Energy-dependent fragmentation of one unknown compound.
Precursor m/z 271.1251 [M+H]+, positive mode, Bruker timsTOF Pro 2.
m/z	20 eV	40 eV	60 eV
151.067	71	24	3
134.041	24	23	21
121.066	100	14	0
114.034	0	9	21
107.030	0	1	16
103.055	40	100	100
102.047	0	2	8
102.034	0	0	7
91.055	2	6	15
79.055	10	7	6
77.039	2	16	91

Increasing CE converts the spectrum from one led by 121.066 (C8H9O+) to one led by 103.055 (C8H7+).
1. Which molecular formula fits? C16H15FN2O
2. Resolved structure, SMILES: N#Cc1cc(CNC(CO)c2ccccc2)ccc1F
3. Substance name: 2-fluoro-5-({[(1S)-2-hydroxy-1-phenylethyl]amino}methyl)benzonitrile
